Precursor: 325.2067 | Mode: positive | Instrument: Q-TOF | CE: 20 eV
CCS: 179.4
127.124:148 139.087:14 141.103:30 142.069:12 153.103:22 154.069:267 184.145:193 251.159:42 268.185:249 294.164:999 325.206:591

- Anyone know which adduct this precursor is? [M+H]+
- If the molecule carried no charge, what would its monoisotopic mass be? 324.1984
- Formula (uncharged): C16H28N4OS
- Product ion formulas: 294.164 C15H24N3OS+; 268.185 C14H26N3S+; 184.145 C9H18N3O+; 154.069 C8H12NS+; 127.124 C7H15N2+
- Candidate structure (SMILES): CNC(=O)NCC1CCCCN1Cc1nc(C(C)(C)C)cs1
